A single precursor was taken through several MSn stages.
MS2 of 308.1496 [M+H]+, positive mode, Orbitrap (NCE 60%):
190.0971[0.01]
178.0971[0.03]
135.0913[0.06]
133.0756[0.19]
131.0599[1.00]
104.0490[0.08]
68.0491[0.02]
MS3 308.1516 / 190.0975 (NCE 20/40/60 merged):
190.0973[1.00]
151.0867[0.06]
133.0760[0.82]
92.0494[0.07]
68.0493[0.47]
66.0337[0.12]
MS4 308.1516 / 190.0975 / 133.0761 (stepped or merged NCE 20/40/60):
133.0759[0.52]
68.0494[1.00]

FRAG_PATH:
C17H18N5O+, minus C7H6N2 gives C10H12N3O+, minus C2H3NO gives C8H9N2+
{"formula": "C17H17N5O", "smiles": "Cc1cc(C(=O)NCc2nc3ccccc3[nH]2)nc(C2CC2)n1"}
